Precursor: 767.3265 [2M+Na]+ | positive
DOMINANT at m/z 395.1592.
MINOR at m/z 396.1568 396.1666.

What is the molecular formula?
C20H24N2O5
Which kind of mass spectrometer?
Bruker timsTOF Pro 2
Energy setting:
40 eV
CCS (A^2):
288.1
